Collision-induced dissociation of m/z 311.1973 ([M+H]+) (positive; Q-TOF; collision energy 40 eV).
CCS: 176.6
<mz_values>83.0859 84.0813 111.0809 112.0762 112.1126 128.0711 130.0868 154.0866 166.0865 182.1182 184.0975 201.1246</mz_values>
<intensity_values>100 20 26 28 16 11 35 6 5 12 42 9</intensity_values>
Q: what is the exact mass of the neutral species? 310.1893. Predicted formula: C16H26N2O4. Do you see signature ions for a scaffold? 84.0813 = tetrahydropyridinium (piperidine type). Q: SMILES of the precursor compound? O=C(O)C1CCCN(C(=O)CCNC(=O)C2CCCCC2)C1.
